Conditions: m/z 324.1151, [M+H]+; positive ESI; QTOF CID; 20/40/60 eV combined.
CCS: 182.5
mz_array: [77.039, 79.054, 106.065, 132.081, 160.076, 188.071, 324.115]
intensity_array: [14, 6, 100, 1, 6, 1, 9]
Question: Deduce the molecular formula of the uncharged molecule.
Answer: C18H14FN3O2
Question: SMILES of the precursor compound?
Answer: N#Cc1ccc(F)c(NC(=O)C2CC(=O)N(c3ccccc3)C2)c1
